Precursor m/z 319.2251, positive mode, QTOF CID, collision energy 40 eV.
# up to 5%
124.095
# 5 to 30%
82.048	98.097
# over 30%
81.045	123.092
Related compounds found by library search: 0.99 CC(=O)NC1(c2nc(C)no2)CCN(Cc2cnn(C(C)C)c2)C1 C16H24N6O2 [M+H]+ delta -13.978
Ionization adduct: [M+H]+
Formulas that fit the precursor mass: C14H31N4O2P (-2.0 ppm), C16H26N6O (+3.2 ppm), C21H28F2 (+6.0 ppm), C15H30N2O5 (+7.4 ppm); 14 CHNOPSFCl formulas within 10 ppm
Q: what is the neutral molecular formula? C16H26N6O
Identify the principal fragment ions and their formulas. 123.092 C7H11N2+; 98.097 C6H12N+; 81.045 C4H5N2+
Sum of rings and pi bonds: 7
SMILES: CC(C)n1ccc(CNC2CCCCC2n2cc(CO)nn2)n1
Any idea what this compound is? {1-[(1R,2S)-2-({[1-(propan-2-yl)-1H-pyrazol-3-yl]methyl}amino)cyclohexyl]-1H-1,2,3-triazol-4-yl}methanol
